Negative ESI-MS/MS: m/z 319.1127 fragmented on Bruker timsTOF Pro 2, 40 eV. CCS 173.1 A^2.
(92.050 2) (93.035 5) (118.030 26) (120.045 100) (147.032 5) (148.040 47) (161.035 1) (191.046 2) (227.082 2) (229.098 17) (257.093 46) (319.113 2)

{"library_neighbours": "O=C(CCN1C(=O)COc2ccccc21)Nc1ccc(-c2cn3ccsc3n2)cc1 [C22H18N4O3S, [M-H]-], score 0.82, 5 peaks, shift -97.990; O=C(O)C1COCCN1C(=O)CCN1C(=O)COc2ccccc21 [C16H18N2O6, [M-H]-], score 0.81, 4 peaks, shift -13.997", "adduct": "[M-H]-", "formula": "C16H20N2O3S", "fragments": "257.093 C14H13N2O3-; 229.098 C13H13N2O2-; 148.040 C8H6NO2-; 147.032 C8H5NO2-; 120.045 C7H6NO-; 118.030 C7H4NO-; 93.035 C6H5O-", "groups": "amide; lactam; thioether; benzene ring", "smiles": "C1Oc2cccc(C(=O)NC3CCCC3SCC)c2NC1=O"}
